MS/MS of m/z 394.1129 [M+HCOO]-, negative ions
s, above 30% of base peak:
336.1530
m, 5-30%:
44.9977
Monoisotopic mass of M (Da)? 349.1148. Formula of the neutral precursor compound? C18H20FNO3S. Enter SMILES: CS(=O)(=O)c1ccc(C(O)CN2CCc3ccc(F)cc3C2)cc1. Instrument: Orbitrap ID-X. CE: NCE 30.
